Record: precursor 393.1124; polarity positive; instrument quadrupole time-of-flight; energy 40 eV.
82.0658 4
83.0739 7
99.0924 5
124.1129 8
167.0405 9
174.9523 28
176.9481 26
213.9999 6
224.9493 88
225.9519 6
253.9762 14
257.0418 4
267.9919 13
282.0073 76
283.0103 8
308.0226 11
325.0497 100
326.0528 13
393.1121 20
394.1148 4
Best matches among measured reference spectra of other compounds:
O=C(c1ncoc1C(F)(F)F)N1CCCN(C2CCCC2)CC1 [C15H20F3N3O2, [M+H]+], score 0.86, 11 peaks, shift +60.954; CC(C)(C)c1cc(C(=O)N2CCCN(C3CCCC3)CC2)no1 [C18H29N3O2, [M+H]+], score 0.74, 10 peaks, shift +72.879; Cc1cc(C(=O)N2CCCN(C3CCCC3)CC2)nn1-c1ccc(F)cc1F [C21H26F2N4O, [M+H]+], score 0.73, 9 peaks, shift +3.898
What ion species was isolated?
[M+H]+
Formula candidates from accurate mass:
C16H22F2N2O3S2 (+2.9 ppm), C12H21N6O5PS (+5.0 ppm), C11H17FN8O5S (+6.3 ppm), C13H14FN10O2P (+7.2 ppm); 178 CHNOPSFCl formulas within 10 ppm
Formula:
C16H22F2N2O3S2
Parent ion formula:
C16H23F2N2O3S2+
Structural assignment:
O=C(c1sccc1S(=O)(=O)C(F)F)N1CCCN(C2CCCC2)CC1
